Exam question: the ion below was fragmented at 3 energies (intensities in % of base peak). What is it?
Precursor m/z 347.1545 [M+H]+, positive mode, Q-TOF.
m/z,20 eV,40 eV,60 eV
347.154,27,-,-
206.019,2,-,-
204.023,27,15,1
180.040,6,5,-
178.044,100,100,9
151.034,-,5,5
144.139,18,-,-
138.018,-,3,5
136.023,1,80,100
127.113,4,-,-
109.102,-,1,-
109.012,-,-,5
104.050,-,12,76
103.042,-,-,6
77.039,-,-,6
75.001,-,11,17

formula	C17H22N4O2S
smiles	n1sc(NC(=O)NC(CC)C2CCOCC2)nc1-c1ccccc1
